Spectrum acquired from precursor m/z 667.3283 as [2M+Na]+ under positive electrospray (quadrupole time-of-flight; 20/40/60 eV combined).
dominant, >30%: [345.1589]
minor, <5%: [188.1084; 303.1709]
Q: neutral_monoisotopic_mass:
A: 322.1693
Q: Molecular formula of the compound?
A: C17H23FN2O3
Q: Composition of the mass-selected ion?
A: C34H46F2N4NaO6+
Q: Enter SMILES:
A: O=C(C1CC(F)CN1CCOc1ccccc1)N1CCOCC1
